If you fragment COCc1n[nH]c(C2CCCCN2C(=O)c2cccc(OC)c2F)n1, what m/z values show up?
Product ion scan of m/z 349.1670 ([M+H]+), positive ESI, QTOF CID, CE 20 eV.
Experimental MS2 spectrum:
strong (>30%): 153.036 317.142 349.168
medium (5-30%): 84.082 236.109 289.136 300.116
Collision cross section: 183.1
